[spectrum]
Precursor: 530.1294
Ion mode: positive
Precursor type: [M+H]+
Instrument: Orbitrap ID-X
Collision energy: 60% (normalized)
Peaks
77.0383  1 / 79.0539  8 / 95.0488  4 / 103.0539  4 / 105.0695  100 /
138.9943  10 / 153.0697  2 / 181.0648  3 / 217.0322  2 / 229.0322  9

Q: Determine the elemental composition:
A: C29H24ClN3O3S
Q: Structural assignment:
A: c1cccc(S(=O)(=O)NC#N)c1-c1ccc(CN(Cc2ccc(C)cc2)C(=O)c2ccccc2Cl)cc1
